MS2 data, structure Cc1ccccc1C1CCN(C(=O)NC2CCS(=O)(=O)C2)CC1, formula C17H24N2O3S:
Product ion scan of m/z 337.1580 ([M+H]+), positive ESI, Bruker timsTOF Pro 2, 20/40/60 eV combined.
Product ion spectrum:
# Tall
105.071 [C8H9+]	159.118 [C12H15+]	202.123 [C13H16NO+]
# Medium
91.055 [C7H7+]	115.055 [C9H7+]	117.071 [C9H9+]	129.071 [C10H9+]	131.086 [C10H11+]	144.094 [C11H12+]	174.092 [C11H12NO+]	337.159 [C17H25N2O3S+]
# Short
157.102 [C12H13+]
Ion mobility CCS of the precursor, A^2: 186.7
